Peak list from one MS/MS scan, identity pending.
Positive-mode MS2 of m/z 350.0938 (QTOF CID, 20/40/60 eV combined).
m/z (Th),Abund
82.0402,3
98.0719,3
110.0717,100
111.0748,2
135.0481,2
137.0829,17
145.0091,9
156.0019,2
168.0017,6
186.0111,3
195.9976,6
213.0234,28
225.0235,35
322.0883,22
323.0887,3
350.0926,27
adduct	[M+H]+
formula	C14H13ClFN7O
smiles	Cn1ncnc1CCNC(=O)c1cn(-c2cccc(Cl)c2F)nn1
